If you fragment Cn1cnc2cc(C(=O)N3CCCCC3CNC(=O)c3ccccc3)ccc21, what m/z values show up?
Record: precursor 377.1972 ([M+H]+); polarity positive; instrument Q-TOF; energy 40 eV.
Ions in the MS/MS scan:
131.061/16, 159.056/100, 201.140/12, 256.146/7
CCS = 194.7
